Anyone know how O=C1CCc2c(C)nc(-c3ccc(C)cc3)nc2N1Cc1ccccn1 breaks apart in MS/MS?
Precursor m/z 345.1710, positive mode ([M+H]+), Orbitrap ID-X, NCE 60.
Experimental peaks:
65.038|0.22 80.049|0.03[C5H6N+] 92.049|0.30[C6H6N+] 93.057|0.04[C6H7N+] 110.060|1.00 118.065|0.03 169.076|0.03[C11H9N2+] 197.107|0.02[C13H13N2+] 209.107|0.03[C14H13N2+] 224.118|0.14[C14H14N3+] 239.117|0.03[C15H15N2O+] 252.113|0.42[C15H14N3O+] 253.121|0.04[C15H15N3O+] 303.160|0.07[C19H19N4+] 345.171|0.14[C21H21N4O+]
